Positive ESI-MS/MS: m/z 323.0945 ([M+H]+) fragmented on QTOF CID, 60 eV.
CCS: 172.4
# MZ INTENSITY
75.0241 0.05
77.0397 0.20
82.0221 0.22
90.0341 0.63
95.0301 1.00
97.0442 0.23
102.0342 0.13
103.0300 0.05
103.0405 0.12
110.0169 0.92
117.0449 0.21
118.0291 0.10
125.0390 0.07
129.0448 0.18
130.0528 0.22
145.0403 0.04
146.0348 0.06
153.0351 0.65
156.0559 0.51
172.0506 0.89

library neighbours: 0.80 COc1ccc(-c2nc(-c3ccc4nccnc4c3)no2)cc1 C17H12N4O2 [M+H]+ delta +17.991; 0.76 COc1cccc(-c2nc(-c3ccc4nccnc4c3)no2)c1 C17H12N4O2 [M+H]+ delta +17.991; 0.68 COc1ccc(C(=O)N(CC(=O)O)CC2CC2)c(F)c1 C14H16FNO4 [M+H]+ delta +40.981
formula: C17H11FN4O2
fragments: 130.0528 C8H6N2+, 129.0448 C8H5N2+, 97.0442 C6H6F+, 95.0301 C6H4F+, 82.0221 C5H3F+
smiles: COc1ccc(-c2nc(-c3ccc4nccnc4c3)no2)c(F)c1
name: 6-[5-(2-fluoro-4-methoxyphenyl)-1,2,4-oxadiazol-3-yl]quinoxaline
